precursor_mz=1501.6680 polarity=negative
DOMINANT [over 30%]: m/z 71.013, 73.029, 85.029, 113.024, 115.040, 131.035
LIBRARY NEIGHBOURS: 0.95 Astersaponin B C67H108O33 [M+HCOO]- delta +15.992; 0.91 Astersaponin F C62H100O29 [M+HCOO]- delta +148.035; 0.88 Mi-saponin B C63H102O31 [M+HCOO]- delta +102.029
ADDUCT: [M+HCOO]-
FORMULA: C67H108O34
FRAGMENTS: 131.035 C5H7O4-, 113.024 C5H5O3-, 85.029 C4H5O2-, 73.029 C3H5O2-, 71.013 C3H3O2-
CLASS: Terpene glycosides
NP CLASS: Terpenoids; Triterpenoids; Oleanane triterpenoids
SMILES: CC1OC(OC2C(OC(=O)C34CCC(C)(C)CC3C3=CCC5C6(C)CC(O)C(OC7OC(COC8OCC(O)C(O)C8O)C(O)C(O)C7O)C(C)(C)C6CCC5(C)C3(C)CC4O)OCC(O)C2O)C(O)C(OC2OCC(O)(CO)C2O)C1OC1OCC(O)C(OC2OCC(O)C(O)C2O)C1O
NAME: Astersaponin A
INSTRUMENT: Orbitrap ID-X
COLLISION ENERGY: NCE 60%
